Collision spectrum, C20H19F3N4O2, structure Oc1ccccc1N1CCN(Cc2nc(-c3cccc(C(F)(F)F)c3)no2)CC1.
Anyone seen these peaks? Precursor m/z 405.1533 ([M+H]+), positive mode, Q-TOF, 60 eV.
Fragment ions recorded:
m/z,relative abundance,annotation
70.065,69.6,C4H8N+
82.065,8.8,C5H8N+
91.055,4.9,
93.034,8.8,C6H5O+
98.084,5.4,C5H10N2+
106.066,13.1,C7H8N+
107.049,5.1,C7H7O+
119.037,6.3,
120.045,100.0,C7H6NO+
131.049,4.5,C9H7O+
133.053,5.1,
134.061,10.0,C8H8NO+
136.076,8.0,C8H10NO+
146.060,5.1,C9H8NO+
148.076,73.2,C9H10NO+
160.077,7.8,
161.071,4.6,C9H9N2O+
175.087,4.5,C10H11N2O+
176.095,76.8,C10H12N2O+
191.118,14.6,C11H15N2O+
